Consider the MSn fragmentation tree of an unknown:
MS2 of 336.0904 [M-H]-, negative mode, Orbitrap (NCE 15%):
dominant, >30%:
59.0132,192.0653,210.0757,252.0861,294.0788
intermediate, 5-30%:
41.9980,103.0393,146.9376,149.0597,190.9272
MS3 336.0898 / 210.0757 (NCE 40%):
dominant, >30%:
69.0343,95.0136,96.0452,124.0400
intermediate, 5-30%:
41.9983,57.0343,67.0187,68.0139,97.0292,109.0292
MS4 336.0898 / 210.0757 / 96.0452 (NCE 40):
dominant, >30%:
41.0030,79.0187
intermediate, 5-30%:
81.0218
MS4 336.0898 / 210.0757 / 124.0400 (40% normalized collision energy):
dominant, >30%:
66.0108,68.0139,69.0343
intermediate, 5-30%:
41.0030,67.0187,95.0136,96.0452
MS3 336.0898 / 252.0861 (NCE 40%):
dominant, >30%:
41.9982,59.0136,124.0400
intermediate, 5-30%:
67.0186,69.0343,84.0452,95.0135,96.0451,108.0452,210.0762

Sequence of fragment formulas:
C16H18NO5S-, minus C6H6OS gives C10H12NO4-, minus C5H6O3 gives C5H6NO-
C16H18NO5S-, minus C6H6OS gives C10H12NO4-, minus C4H6O2 gives C6H6NO2-
Formula	C16H19NO5S
Smiles	CC(=O)OC(C)(C)C(=O)NCC(O)(c1ccco1)c1cccs1
